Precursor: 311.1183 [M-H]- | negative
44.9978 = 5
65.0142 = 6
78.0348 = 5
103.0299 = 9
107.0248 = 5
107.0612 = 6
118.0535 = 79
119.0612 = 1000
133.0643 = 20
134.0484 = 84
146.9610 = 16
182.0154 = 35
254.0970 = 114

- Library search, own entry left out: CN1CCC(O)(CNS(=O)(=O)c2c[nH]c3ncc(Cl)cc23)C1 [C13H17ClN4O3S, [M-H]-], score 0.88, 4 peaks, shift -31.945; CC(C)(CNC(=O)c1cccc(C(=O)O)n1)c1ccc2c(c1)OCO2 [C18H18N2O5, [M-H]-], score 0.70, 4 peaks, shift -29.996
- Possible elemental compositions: C13H20N4O3S (-0.1 ppm), C11H22FN2O5P (+1.7 ppm), C15H21ClF4 (-3.9 ppm); 19 CHNOPSFCl formulas within 5 ppm
- Neutral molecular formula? C13H20N4O3S
- What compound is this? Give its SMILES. CCC(C)NS(=O)(=O)c1c(C)[nH]c(C)c1-c1nnc(C)o1
- Proposed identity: N-(BUTAN-2-YL)-2,5-DIMETHYL-4-(5-METHYL-1,3,4-OXADIAZOL-2-YL)-1H-PYRROLE-3-SULFONAMIDE
- Instrument: Orbitrap ID-X
- Which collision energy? 60% (normalized)
